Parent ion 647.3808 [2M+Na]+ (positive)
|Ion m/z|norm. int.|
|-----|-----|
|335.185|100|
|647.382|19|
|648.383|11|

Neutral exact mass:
312.1950
Give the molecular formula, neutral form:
C18H24N4O
Annotated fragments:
335.185 C18H24N4NaO+
double_bond_equivalents:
9
Instrument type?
Bruker timsTOF Pro 2
Collision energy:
20 eV
Collision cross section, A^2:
267.3
